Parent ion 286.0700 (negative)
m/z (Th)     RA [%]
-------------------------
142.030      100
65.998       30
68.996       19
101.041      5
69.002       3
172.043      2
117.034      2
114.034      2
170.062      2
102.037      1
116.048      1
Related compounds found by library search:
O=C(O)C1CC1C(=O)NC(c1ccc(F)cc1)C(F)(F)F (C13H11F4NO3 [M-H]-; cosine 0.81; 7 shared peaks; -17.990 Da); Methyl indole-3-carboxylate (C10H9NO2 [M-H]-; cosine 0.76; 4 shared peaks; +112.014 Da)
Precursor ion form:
[M-H]-
Neutral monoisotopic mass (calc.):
287.0769
Formula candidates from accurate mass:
C8H18FN3O3S2 (-0.3 ppm), C13H12F3NO3 (+1.2 ppm), C11H17N3O2S2 (+3.7 ppm), C16H11F2NO2 (+5.2 ppm); 39 CHNOPSFCl formulas within 10 ppm
What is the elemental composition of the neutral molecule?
C13H12F3NO3
Annotated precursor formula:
C13H11F3NO3-
Q: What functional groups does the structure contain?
carboxylic acid, amide, benzene ring, trifluoromethyl
Enter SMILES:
O=C(O)C1CC1C(=O)NC(c1ccccc1)C(F)(F)F
Which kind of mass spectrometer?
Bruker timsTOF Pro 2
Energy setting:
60 eV
CCS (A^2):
159.4
